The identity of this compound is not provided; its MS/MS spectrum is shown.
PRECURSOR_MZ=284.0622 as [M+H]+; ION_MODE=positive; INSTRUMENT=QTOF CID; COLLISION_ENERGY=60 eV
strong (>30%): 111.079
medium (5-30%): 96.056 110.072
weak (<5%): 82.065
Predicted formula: C12H14ClN3OS. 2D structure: Cc1nnc(CS(=O)Cc2cccc(Cl)c2)n1C.
